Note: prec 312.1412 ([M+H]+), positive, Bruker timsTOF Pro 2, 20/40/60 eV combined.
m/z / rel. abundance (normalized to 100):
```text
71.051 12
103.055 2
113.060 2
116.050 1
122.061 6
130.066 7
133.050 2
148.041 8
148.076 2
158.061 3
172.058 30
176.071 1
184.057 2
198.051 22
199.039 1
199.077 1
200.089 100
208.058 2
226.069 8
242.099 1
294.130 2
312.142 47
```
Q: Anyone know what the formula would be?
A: C16H19F2NO3
Q: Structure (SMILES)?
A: O=C(CC1CCCO1)N1CCCc2cc(OC(F)F)ccc21
